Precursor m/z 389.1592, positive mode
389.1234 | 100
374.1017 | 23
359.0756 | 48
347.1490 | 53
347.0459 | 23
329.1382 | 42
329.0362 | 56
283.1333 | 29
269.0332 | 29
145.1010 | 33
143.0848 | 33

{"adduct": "[M+H]+", "candidate_formulas": "C21H24O7 (-0.7 ppm), C16H21N8O2P (-1.5 ppm), C18H16N10O (+2.8 ppm), C12H18F2N10O3 (-3.1 ppm); 60 CHNOPSFCl formulas within 5 ppm", "formula": "C21H24O7", "smiles": "C12CC(C(=O)O1)C1C(OC(C)=O)CC3C(=O)OC(c4ccoc4)CC3(C)C1C2", "name": "8-epidiosbulbin E acetate", "instrument": "Orbitrap ID-X", "collision_energy": "merged NCE 20/30/60"}
